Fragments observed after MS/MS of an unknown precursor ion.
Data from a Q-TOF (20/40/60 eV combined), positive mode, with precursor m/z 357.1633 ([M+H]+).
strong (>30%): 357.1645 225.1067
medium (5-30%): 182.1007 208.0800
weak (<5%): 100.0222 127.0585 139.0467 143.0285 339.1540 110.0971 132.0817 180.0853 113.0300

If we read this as [M+H]+, the neutral should be 357.1633 - 1.0073 = 356.1560 Da.
70 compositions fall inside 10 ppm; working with C20H24N2O2S (+0.5 ppm; RDBE 10).
Main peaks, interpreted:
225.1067 C11H17N2OS+, loss of C9H8O
208.0800 C11H14NOS+, loss of C9H11NO
182.1007 C10H16NS+, loss of C10H9NO2
100.0222 C4H6NS+, loss of C16H19NO2
Matched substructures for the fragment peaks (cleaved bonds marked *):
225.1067 *NC(=O)c1sc(C2CCCCC2)nc1C
208.0800 *C(=O)c1sc(C2CCCCC2)nc1C
182.1007 *c1sc(C2CCCCC2)nc1C
100.0222 *c1nc(C)c(*)s1
The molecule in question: 2-cyclohexyl-N-[(1R,2S)-2-hydroxy-2,3-dihydro-1H-inden-1-yl]-4-methyl-1,3-thiazole-5-carboxamide (C20H24N2O2S), SMILES Cc1nc(C2CCCCC2)sc1C(=O)NC1c2ccccc2CC1O.
